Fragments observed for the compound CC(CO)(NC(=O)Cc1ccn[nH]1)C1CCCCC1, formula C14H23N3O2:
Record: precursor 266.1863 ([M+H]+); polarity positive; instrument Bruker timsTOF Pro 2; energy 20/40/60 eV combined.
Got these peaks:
strong (>30%): 81.0454 [C4H5N2+] 109.0402 [C5H5N2O+] 126.0666 [C5H8N3O+] 248.1764 [C14H22N3O+]
medium (5-30%): 81.0707 [C6H9+] 108.0561 [C5H6N3+] 123.1174 [C9H15+] 140.1438 [C9H18N+]
